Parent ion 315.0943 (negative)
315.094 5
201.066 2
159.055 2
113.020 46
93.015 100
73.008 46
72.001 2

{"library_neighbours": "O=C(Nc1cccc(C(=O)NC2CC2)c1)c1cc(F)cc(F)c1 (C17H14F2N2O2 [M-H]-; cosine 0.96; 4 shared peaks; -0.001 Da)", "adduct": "[M-H]-", "neutral_mass": "316.1023", "candidate_formulas": "C11H16N4O7 (-1.0 ppm), C20H13FN2O (+1.2 ppm), C17H14F2N2O2 (-2.4 ppm), C8H16F3N6O2P (-2.7 ppm), C12H17FN4O3S (+3.3 ppm); 32 CHNOPSFCl formulas within 5 ppm", "formula": "C17H14F2N2O2", "precursor_ion": "C17H13F2N2O2-", "groups": "amide, benzene ring, aryl fluoride", "smiles": "CC(=O)N1CCc2ccc(NC(=O)c3c(F)cccc3F)cc21", "instrument": "Orbitrap ID-X, MSn scans merged into one pseudo-MS2", "collision_energy": "NCE 20/30/40/60 merged"}
